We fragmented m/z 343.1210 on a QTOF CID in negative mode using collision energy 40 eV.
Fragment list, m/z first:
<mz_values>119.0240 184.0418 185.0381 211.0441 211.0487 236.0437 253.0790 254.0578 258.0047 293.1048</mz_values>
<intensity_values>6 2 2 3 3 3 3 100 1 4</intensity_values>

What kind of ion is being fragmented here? [M-H]-
Monoisotopic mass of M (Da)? 344.1285
Formula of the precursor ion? C17H16FN4O3-
Which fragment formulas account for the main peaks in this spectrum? 293.1048 C16H13N4O2-; 119.0240 C6H3N2O-
What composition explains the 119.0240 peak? C6H3N2O-
Name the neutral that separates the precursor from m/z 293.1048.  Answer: CH3FO
Determine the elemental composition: C17H17FN4O3
Rings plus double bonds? 11
What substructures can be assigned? amide; benzene ring; pyridine; morpholine; aryl fluoride
Annotated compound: N-(5-carbamoyl-2-fluorophenyl)-6-(morpholin-4-yl)pyridine-3-carboxamide
Structure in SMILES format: NC(=O)c1ccc(F)c(NC(=O)c2ccc(N3CCOCC3)nc2)c1
